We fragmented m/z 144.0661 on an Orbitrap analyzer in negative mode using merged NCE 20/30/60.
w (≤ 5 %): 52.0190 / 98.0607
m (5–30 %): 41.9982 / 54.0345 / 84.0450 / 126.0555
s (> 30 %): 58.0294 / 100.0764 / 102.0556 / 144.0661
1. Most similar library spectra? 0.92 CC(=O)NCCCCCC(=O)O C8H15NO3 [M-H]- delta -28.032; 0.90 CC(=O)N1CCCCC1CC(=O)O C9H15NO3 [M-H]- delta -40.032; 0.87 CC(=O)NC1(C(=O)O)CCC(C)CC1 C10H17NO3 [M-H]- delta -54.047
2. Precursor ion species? [M-H]-
3. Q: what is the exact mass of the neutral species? 145.0739
4. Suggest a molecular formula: C6H11NO3
5. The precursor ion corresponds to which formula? C6H10NO3-
6. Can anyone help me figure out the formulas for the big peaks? 126.0555 C6H8NO2-; 102.0556 C4H8NO2-; 100.0764 C5H10NO-; 58.0294 C2H4NO-; 41.9982 CNO-
7. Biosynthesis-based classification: Fatty acids > Fatty Acids and Conjugates > Unsaturated fatty acids
8. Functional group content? carboxylic acid; amide
9. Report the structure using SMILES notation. CC(=O)NCCCC(=O)O
10. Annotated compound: 4-Acetamidobutyric acid
